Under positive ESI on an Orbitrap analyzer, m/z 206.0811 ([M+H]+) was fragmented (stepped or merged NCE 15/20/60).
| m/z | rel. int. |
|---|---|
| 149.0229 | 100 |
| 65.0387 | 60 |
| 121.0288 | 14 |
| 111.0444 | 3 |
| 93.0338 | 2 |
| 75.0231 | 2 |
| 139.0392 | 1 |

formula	C11H11NO3
smiles	O=C(O)c1cccc(C(=O)NC2CC2)c1
